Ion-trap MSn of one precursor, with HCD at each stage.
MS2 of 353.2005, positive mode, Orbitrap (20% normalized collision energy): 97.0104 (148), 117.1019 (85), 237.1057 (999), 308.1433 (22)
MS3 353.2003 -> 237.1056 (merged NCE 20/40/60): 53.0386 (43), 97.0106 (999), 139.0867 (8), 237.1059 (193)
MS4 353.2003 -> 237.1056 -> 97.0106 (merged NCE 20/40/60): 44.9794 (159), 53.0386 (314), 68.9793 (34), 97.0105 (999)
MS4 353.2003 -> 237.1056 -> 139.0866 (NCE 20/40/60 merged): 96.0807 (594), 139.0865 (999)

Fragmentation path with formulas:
C17H29N4O2S+ -(C5H12N2O)-> C12H17N2OS+ -(C7H12N2O)-> C5H5S+
C17H29N4O2S+ -(C5H12N2O)-> C12H17N2OS+ -(C5H6S)-> C7H11N2O+
1. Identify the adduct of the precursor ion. [M+H]+
2. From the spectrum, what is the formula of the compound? C17H28N4O2S
3. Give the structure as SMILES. C(NC(=O)NC(C)C(=O)N(C)C)C1CCN(Cc2cccs2)CC1
